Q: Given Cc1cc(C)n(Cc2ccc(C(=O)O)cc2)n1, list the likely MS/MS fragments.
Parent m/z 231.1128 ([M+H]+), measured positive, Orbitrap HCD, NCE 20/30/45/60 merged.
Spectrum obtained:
Peak m/z | Abundance
:--- | :---
77.038 | 41
79.054 | 48
95.049 | 61
107.049 | 906
135.044 | 999
145.076 | 20
171.055 | 26
231.113 | 519
